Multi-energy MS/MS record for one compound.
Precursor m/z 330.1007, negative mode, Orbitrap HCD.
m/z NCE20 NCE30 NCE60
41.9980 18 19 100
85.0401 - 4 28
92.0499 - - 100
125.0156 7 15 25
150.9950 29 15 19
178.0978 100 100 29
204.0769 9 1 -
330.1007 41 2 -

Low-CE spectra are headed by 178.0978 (C9H12N3O-); high-CE spectra are headed by 92.0499 (C6H6N-).
Ionization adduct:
[M-H]-
Interpreted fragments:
178.0978 C9H12N3O-; 150.9950 C8H4ClO-; 92.0499 C6H6N-; 85.0401 C3H5N2O-; 41.9980 CNO-
Q: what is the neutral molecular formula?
C17H18ClN3O2
Output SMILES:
Cc1ccc(C(=O)NCCNC(=O)Cc2ccc(Cl)cc2)cn1
